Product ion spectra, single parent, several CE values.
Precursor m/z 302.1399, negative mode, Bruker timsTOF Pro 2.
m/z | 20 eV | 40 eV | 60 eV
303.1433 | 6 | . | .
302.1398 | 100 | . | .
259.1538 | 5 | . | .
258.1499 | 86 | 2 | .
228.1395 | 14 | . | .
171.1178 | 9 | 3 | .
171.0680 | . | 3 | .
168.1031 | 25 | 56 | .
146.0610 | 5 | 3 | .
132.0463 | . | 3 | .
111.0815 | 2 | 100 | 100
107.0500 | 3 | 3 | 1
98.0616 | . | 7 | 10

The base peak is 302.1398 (C17H20NO4-) when the collision energy is low and 111.0815 (C7H11O-) when it is high.
Determine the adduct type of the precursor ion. [M-H]-. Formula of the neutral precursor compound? C17H21NO4. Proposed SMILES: C1(C(=O)N(C)Cc2ccc(C(=O)O)cc2)CCOC1C(=C)C. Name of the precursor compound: rac-4-({N-methyl-1-[(2R,3S)-2-(prop-1-en-2-yl)oxolan-3-yl]formamido}methyl)benzoic acid.
